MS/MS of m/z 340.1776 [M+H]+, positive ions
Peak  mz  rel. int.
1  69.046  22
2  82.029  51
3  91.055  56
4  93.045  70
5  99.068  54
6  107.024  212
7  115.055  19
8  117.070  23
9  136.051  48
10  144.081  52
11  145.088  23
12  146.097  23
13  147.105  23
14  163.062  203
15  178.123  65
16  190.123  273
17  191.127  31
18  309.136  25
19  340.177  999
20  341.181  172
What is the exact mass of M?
339.1695
Formula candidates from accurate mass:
C12H27Cl2N7 (-0.5 ppm), C18H21N5O2 (+2.4 ppm), C16H26N3O3P (-2.5 ppm), C17H26ClN3O2 (-3.0 ppm); 33 CHNOPSFCl formulas within 10 ppm
Molecular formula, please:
C18H21N5O2
Peak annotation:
190.123 C12H16NO+; 178.123 C11H16NO+; 163.062 C7H7N4O+; 144.081 C10H10N+; 91.055 C7H7+
Which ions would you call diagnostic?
91.055 = benzyl/tropylium
Inferred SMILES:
Cc1noc2ncnc(NCC3OCCN(C)C3c3ccccc3)c12
Instrument:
Bruker timsTOF Pro 2
Collision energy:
stepped 20/40/60 eV
CCS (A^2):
180.0
